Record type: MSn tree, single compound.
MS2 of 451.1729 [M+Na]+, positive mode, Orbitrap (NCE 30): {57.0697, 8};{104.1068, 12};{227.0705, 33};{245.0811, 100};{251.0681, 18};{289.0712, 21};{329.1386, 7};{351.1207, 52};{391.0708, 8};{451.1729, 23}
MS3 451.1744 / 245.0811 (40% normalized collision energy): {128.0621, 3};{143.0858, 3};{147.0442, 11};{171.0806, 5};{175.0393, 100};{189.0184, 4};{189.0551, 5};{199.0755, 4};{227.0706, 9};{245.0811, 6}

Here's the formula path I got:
C24H28NaO7+, minus C10H15NaO3 gives C14H13O4+
Question: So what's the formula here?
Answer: C24H28O7
Question: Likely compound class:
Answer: Phenylpropanoids and polyketides > Coumarins and derivatives > Pyranocoumarins
Question: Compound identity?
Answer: [8,8-dimethyl-10-(3-methylbut-2-enoyloxy)-2-oxo-9,10-dihydropyrano[2,3-f]chromen-9-yl] 3-methylbutanoate
Question: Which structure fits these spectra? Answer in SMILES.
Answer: CC(C)=CC(=O)OC1c2c(ccc3ccc(=O)oc23)OC(C)(C)C1OC(=O)CC(C)C
